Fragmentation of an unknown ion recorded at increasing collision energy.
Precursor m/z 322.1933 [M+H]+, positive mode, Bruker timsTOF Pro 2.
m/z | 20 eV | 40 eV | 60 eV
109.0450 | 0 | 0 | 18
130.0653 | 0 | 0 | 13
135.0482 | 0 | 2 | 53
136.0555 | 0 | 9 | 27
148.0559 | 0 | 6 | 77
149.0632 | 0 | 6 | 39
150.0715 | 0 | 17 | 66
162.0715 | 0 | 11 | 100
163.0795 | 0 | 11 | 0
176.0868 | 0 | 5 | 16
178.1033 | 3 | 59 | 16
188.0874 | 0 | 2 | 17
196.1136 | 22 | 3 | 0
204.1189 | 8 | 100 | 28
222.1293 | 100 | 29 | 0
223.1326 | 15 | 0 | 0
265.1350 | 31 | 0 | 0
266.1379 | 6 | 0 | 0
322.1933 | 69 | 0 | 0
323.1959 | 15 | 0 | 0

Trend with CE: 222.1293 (C13H17FNO+) dominant early, 162.0715 (C10H9FN+) dominant late.
- Candidate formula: C17H24FN3O2
- Which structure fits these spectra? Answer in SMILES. C(=O)(NCC=C)NC(C)c1cc(F)ccc1N1CCC(O)CC1
